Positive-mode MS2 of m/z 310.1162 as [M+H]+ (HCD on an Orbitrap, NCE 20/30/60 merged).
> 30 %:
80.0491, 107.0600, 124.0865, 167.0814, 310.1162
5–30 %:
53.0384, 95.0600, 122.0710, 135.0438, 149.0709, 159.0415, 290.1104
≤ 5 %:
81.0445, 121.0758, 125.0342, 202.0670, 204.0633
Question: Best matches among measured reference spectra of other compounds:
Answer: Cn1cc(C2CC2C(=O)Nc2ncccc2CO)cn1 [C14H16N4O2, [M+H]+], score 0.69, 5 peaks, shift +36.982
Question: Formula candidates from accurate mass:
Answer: C15H14F3N3O (+0.1 ppm), C10H20N3O6P (-0.2 ppm), C14H25Cl2NS (+1.4 ppm), C17H18ClF2N (-2.1 ppm); 18 CHNOPSFCl formulas within 5 ppm
Question: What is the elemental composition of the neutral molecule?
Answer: C15H14F3N3O
Question: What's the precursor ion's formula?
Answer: C15H15F3N3O+
Question: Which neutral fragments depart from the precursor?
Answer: FH (hydrogen fluoride) to 290.1104
Question: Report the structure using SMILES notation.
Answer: O=C(Cc1cccc(C(F)(F)F)c1)N1CCc2nc[nH]c2C1
Question: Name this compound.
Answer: 1-{1H,4H,5H,6H,7H-IMIDAZO[4,5-C]PYRIDIN-5-YL}-2-[3-(TRIFLUOROMETHYL)PHENYL]ETHAN-1-ONE
